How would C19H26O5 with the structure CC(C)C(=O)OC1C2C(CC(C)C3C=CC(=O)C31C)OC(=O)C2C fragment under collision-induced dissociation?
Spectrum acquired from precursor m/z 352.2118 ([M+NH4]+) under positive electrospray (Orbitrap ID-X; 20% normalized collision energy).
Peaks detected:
ion at 145.1012, 2 C11H13+
ion at 173.0962, 10 C12H13O+
ion at 173.1328, 2 C13H17+
ion at 201.1275, 9 C14H17O+
ion at 219.1385, 6 C14H19O2+
ion at 229.1226, 14 C15H17O2+
ion at 247.1331, 100 C15H19O3+
